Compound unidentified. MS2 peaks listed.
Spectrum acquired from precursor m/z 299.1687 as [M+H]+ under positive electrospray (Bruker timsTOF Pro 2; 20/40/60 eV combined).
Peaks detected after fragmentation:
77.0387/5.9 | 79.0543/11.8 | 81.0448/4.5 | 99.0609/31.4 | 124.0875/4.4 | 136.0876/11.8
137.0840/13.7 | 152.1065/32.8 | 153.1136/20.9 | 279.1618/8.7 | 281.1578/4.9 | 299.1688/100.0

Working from [M+H]+: M = 299.1687 - 1.0073 = 298.1614 Da.
We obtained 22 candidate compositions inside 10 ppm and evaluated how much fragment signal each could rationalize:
C14H20F2N4O +3.0 ppm, 100%
C14H23FN4S -4.4 ppm, 82%
C17H19FN4 +6.9 ppm, 88%
C7H17F3N10 +8.2 ppm, 76%
Second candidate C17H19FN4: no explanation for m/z 281.1578. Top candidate C14H20F2N4O: C14H19F2N4+.
Going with C14H20F2N4O here - most fragments fit it, +3.0 ppm off, RDBE 6.
My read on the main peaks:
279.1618 C14H20FN4O+, loss of hydrogen fluoride (FH)
153.1136 C7H13N4+, loss of C7H8F2O
99.0609 C6H8F+, loss of C8H13FN4O
79.0543 C6H7+, loss of C8H14F2N4O
77.0387 C6H5+, loss of C8H16F2N4O
Substructures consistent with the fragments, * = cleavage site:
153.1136 *NCc1ccnc(N(C)C)n1
We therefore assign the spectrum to CN(C)c1nccc(CNC(=O)C2CCCC(F)(F)C2)n1, a compound of formula C14H20F2N4O.
